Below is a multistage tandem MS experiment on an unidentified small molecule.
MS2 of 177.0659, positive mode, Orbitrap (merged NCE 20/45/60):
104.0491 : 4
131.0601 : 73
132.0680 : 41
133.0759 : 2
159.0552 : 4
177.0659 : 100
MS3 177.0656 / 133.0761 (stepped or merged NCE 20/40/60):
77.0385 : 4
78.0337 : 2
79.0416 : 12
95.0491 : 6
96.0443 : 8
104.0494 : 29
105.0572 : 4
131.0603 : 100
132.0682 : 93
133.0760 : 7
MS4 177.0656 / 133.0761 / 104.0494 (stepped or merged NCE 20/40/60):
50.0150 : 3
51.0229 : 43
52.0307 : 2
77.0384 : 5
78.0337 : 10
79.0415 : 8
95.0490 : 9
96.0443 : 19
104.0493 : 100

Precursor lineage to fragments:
C9H9N2O2+, minus CO2 gives C8H9N2+, minus CH3N gives C7H6N+
ADDUCT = [M+H]+
FORMULA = C9H8N2O2
SMILES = O=C(O)Cc1c[nH]c2cnccc12
